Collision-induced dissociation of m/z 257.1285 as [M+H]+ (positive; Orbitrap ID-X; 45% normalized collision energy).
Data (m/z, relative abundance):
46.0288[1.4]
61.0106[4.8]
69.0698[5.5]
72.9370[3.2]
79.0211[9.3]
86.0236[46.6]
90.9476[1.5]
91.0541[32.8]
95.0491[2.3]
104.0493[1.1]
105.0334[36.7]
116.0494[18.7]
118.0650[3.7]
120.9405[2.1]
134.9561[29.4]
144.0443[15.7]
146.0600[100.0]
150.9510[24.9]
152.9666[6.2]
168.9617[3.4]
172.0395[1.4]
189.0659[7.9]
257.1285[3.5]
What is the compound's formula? C15H16N2O2
Write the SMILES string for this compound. O=C(NC1CCCC1)c1cnc(-c2ccccc2)o1
